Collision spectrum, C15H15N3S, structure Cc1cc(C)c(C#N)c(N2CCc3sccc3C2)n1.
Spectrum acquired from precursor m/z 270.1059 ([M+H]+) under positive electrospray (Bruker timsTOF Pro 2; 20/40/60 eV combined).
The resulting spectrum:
270.107, 15 <C15H16N3S+>
160.088, 100 <C9H10N3+>
133.077, 5 <C8H9N2+>
131.061, 14 <C8H7N2+>
123.027, 18 <C7H7S+>
111.027, 3 <C6H7S+>
106.066, 2 <C7H8N+>
104.050, 12 <C7H6N+>
79.055, 4
77.039, 11
